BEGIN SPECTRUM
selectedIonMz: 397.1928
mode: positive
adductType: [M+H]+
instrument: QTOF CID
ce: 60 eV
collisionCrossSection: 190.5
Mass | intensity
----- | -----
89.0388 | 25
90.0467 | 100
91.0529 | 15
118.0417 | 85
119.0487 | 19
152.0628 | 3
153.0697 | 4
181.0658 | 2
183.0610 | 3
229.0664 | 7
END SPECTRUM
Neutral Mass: 396.1849
Formula: C23H25FN2O3
Groups: amide, lactam, benzene ring, piperidine, aryl fluoride
Smiles: O=C(c1cccc(COc2cccc(F)c2)c1)N1CCC(N2CCCC2=O)CC1
